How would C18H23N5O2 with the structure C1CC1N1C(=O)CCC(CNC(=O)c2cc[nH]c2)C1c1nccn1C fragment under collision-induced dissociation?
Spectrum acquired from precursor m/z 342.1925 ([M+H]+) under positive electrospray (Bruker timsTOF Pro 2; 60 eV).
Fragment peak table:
94.0289   601 C5H4NO+
95.0604   331 C5H7N2+
120.0684   188 C7H8N2+
121.0763   1000 C7H9N2+
133.0761   562 C8H9N2+
135.0919   645 C8H11N2+
150.0917   172 C9H12NO+
163.0869   216 C9H11N2O+
Ion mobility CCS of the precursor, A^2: 180.3
